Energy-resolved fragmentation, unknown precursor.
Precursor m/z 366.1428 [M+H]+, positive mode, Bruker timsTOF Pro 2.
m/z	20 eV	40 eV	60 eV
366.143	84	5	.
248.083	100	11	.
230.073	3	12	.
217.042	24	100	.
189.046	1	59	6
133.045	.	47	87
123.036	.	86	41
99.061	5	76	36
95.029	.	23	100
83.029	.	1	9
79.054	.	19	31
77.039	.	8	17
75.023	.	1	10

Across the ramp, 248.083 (C12H11FN3O2+) is the base peak at the low end and 95.029 (C6H4F+) at the high end.
Peak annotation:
248.083 C12H11FN3O2+; 230.073 C12H9FN3O+; 217.042 C11H6FN2O2+; 189.046 C10H6FN2O+; 99.061 C6H8F+; 95.029 C6H4F+; 79.054 C6H7+; 77.039 C6H5+
What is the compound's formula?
C18H18F3N3O2
Output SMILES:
CN(C(=O)c1ccc(=O)n(-c2ccccc2F)n1)C1CCC(F)(F)CC1
Identify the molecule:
N-(4,4-difluorocyclohexyl)-1-(2-fluorophenyl)-N-methyl-6-oxo-1,6-dihydropyridazine-3-carboxamide
